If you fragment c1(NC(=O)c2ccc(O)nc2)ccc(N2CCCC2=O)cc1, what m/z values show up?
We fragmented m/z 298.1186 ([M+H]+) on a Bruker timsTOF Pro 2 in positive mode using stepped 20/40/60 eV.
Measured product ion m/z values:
66.0340;2  92.0495;2
94.0290;17  107.0604;3
121.0762;5  122.0240;56
159.0915;3  175.0861;2
177.1026;30  256.1078;7
280.1085;2  298.1194;100
